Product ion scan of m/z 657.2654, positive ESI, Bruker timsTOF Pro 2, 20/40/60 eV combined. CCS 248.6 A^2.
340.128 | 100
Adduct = [2M+Na]+
Formula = C16H19N3O4
